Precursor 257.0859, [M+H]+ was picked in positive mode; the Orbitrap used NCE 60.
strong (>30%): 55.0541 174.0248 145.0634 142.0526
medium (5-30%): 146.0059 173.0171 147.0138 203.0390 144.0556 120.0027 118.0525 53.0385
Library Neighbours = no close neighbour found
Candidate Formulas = C13H12N4S (+1.4 ppm), C9H15ClF2N2O2 (-1.5 ppm), C10H13FN4OS (-3.1 ppm), C10H19ClFO2P (-3.5 ppm), C11H14FN2O2P (+3.6 ppm); 12 CHNOPSFCl formulas within 5 ppm
Formula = C13H12N4S
Class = Organoheterocyclic compounds > Indoles and derivatives > Indoles
Smiles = C=C(C)CSc1nnc2c(n1)[nH]c1ccccc12
Name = Rbin-1
